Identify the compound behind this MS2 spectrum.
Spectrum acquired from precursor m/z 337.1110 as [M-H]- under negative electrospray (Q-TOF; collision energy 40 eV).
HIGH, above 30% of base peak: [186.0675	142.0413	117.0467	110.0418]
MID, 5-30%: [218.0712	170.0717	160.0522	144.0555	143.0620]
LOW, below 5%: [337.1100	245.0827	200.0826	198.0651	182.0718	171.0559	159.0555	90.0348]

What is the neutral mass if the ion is [M-H]-? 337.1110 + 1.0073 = 338.1183 Da.
formula_candidates=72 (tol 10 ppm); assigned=C18H15FN4O2; error=+1.1 ppm; rdbe=13
Can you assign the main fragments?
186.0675 C10H8N3O-, loss of C8H6FNO
170.0717 C10H8N3-, loss of C8H6FNO2
160.0522 C8H6N3O-, loss of C10H8FNO
144.0555 C8H6N3-, loss of C10H8FNO2
143.0620 C9H7N2-, loss of C9H7FN2O2
142.0413 C8H4N3-, loss of C10H10FNO2
110.0418 C6H5FN-, loss of C12H9N3O2
Observed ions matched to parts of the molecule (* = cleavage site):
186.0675 *CC(*)NC(=O)c1cccc2cn[nH]c12
160.0522 *NC(=O)c1cccc2cn[nH]c12
110.0418 *N(*)c1ccccc1F
This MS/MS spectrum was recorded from O=C(NC1CCN(c2ccccc2F)C1=O)c1cccc2cn[nH]c12, which has the formula C18H15FN4O2.
